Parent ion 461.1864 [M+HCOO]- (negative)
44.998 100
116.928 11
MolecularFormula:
C21H28N4O3S
Which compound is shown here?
2-(2-METHYLPROPYL)-7-[(4-PHENYLPIPERAZIN-1-YL)SULFONYL]-1H,2H,3H,4H-PYRROLO[1,2-A]PYRAZIN-1-ONE
Identify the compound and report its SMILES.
CC(C)CN1CCn2cc(S(=O)(=O)N3CCN(c4ccccc4)CC3)cc2C1=O
Which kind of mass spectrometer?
Orbitrap ID-X
Collision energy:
20% (normalized)
